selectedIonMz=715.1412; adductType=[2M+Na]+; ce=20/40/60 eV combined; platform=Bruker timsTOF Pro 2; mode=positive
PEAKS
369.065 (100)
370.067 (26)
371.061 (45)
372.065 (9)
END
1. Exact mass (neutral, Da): 346.0754
2. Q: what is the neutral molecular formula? C14H19ClN2O4S
3. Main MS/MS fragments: 369.065 C14H19ClN2NaO4S+
